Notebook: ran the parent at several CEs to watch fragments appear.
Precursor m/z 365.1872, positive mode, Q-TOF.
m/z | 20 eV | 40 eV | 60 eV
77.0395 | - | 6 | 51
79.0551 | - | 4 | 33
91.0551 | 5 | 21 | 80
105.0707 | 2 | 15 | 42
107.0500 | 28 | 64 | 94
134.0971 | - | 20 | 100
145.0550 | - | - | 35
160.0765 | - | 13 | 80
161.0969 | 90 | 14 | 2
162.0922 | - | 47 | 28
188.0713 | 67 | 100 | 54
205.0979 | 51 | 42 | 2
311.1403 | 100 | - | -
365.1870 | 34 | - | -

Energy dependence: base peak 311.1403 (C18H19N2O3+) at low CE -> 134.0971 (C9H12N+) at high CE.
{"adduct": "[M+H]+", "fragments": "311.1403 C18H19N2O3+; 205.0979 C11H13N2O2+; 188.0713 C11H10NO2+; 162.0922 C10H12NO+; 161.0969 C11H13O+; 160.0765 C10H10NO+; 145.0550 C9H7NO+; 134.0971 C9H12N+", "formula": "C22H24N2O3", "smiles": "CC1(C)C(=O)Nc2cc(C(=O)NCc3ccccc3OCC3CC3)ccc21", "name": "N-{[2-(cyclopropylmethoxy)phenyl]methyl}-3,3-dimethyl-2-oxo-2,3-dihydro-1H-indole-6-carboxamide"}
